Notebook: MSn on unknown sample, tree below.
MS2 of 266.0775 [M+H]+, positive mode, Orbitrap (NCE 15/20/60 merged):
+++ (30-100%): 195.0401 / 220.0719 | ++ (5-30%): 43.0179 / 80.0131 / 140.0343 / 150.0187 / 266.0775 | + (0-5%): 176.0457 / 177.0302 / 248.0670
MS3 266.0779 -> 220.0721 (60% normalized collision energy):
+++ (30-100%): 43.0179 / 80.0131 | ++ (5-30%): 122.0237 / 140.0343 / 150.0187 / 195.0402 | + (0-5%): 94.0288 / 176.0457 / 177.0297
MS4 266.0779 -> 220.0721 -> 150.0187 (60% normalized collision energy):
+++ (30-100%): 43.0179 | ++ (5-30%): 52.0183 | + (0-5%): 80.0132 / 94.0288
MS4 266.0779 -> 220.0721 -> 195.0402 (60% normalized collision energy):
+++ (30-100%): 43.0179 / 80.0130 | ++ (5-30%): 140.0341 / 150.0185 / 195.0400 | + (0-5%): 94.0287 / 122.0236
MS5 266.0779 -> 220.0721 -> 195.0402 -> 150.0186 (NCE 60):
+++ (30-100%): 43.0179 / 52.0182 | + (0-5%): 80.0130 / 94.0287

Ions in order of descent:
C11H12N3O5+ -(CH2O2)-> C10H10N3O3+
Which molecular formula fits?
C11H11N3O5
Proposed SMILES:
Cc1oc2nc[nH]c(=O)c2c1C(=O)NC(C)C(=O)O
